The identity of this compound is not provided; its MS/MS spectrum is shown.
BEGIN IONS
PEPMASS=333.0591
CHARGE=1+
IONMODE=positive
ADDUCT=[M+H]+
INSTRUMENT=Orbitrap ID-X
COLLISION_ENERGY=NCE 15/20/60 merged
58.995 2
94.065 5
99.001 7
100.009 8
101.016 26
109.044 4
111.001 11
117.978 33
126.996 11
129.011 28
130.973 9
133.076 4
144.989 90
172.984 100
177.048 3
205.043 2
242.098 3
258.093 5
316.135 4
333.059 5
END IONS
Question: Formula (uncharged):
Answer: C13H12N6OS2
Question: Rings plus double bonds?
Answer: 11
Question: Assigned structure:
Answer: Cc1ccc(-n2nnnc2SCC(=O)Nc2nccs2)cc1
